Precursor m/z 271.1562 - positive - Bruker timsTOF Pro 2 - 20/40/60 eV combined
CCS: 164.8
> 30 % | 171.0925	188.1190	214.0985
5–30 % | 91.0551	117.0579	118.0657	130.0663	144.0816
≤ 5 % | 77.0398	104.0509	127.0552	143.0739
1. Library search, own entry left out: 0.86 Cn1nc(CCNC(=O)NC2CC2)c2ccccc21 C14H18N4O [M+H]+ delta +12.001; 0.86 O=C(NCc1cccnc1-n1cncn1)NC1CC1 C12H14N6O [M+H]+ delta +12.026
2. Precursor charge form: [M+H]+
3. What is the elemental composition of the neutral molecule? C15H18N4O
4. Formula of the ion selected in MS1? C15H19N4O+
5. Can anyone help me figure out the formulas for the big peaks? 214.0985 C12H12N3O+; 188.1190 C11H14N3+; 171.0925 C11H11N2+; 77.0398 C6H5+
6. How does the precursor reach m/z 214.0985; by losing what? C3H7N
7. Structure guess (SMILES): O=C(NCCc1ccn(-c2ccccc2)n1)NC1CC1
8. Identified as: 3-cyclopropyl-1-[2-(1-phenyl-1H-pyrazol-3-yl)ethyl]urea
